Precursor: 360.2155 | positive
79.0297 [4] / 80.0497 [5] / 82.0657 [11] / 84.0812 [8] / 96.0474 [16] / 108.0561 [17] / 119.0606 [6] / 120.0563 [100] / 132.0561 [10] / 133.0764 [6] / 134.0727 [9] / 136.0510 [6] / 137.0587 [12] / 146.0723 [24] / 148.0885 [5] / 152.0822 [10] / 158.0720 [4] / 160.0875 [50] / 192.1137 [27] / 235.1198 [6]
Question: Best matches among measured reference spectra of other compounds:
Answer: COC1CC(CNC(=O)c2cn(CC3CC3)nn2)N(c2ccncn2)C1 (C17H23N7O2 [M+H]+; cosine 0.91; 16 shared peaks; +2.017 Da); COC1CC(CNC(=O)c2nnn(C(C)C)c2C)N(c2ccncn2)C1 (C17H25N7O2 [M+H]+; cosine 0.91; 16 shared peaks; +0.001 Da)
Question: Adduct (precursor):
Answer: [M+H]+
Question: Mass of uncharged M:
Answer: 359.2070
Question: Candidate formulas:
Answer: C14H26FN7O3 (+0.3 ppm), C17H25N7O2 (+3.5 ppm), C12H25F4N7O (+7.1 ppm), C14H26F5N5 (-7.3 ppm); 34 CHNOPSFCl formulas within 10 ppm
Question: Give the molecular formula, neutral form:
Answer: C17H25N7O2
Question: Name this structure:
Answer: 1,5-diethyl-N-{[(2R,4R)-4-methoxy-1-(pyrimidin-4-yl)pyrrolidin-2-yl]methyl}-1H-1,2,3-triazole-4-carboxamide
Question: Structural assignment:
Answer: c1(N2CC(OC)CC2CNC(=O)c2nnn(CC)c2CC)ccncn1
Question: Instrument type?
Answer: Bruker timsTOF Pro 2
Question: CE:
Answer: 60 eV
Question: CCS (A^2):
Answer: 188.2
